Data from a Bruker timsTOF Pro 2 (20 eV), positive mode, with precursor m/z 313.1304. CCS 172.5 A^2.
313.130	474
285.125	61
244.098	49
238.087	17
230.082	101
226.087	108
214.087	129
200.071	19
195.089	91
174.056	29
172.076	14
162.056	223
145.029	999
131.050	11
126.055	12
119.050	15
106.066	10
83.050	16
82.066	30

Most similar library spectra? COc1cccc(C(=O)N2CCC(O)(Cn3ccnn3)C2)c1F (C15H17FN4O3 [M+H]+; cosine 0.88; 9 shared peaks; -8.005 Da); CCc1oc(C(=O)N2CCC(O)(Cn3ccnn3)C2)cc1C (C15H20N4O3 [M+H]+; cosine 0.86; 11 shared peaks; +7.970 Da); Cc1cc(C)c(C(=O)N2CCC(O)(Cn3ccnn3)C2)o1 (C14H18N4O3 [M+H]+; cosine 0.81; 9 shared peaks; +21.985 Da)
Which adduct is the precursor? [M+H]+
Neutral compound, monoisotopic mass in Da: 312.1222
Formula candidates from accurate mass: C16H16N4O3 (+2.8 ppm), C12H24O7S (-3.7 ppm), C11H14F2N8O (-8.8 ppm), C13H17F5N2O (-9.5 ppm); 41 CHNOPSFCl formulas within 10 ppm
Molecular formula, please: C16H16N4O3
Q: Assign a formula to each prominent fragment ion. 230.082 C13H12NO3+, 226.087 C14H12NO2+, 214.087 C13H12NO2+, 162.056 C9H8NO2+, 145.029 C9H5O2+
What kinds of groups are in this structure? amide, alcohol, benzene ring, pyrrolidine, furan
Structure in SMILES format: O=C(c1cc2ccccc2o1)N1CCC(O)(Cn2ccnn2)C1
